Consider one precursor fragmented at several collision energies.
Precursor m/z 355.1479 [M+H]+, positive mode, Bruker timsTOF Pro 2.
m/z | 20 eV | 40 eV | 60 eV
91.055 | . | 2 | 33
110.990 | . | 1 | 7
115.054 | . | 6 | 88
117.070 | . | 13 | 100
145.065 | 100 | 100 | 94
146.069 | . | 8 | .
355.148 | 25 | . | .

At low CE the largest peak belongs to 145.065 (C10H9O+); by high CE, 117.070 (C9H9+) is largest.
What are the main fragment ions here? 145.065 C10H9O+, 117.070 C9H9+, 115.054 C9H7+, 91.055 C7H7+. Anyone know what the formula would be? C20H22N2O2S. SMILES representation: O=C(c1ccc2c(c1)CCC2)N1CCCN(C(=O)c2cccs2)CC1.
